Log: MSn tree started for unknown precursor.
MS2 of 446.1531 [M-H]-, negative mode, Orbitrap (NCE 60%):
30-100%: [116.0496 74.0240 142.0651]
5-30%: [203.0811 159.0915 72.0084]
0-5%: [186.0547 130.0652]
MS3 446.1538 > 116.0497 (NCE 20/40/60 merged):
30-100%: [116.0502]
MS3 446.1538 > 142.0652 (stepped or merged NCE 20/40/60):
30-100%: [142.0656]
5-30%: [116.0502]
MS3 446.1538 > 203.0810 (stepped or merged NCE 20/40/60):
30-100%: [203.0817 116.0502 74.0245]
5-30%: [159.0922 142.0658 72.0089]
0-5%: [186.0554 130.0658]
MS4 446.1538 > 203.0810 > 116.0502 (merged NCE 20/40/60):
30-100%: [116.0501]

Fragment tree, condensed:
C25H24N3O3S- -(C17H18N2O3S)-> C8H6N-
C25H24N3O3S- -(C14H13NOS)-> C11H11N2O2- -(C3H5NO2)-> C8H6N-
Q: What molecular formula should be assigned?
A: C25H25N3O3S
Q: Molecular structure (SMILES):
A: CC(C)c1ccc(-c2nc(CC(=O)NC(Cc3c[nH]c4ccccc34)C(=O)O)cs2)cc1
